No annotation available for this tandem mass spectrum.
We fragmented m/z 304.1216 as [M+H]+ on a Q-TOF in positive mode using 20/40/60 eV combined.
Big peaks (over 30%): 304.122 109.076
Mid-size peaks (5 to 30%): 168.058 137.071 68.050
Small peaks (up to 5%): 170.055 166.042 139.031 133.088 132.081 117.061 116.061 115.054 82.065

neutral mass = 303.1138
precursor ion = C16H19ClN3O+
fragments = 168.058 C9H11ClN+, 137.071 C7H9N2O+, 109.076 C6H9N2+
formula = C16H18ClN3O
rdbe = 9
groups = amide, benzene ring, pyrazole, aryl chloride
smiles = Cc1n[nH]c(C)c1CC(=O)N1CCc2cccc(Cl)c2C1
